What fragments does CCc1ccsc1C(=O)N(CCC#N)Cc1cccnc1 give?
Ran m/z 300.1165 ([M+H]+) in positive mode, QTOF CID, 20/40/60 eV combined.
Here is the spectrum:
+ [below 5%]	65.0389,67.0541,78.0468,94.0647 [C6H8N+],121.0114 [C7H5S+],204.0842,247.0894 [C13H15N2OS+]
++ [5-30%]	77.0386 [C6H5+],92.0495 [C6H6N+],97.0106 [C5H5S+],111.0267 [C6H7S+]
+++ [above 30% of base peak]	139.0216 [C7H7OS+],300.1168 [C16H18N3OS+]
Ion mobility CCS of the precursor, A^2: 169.9
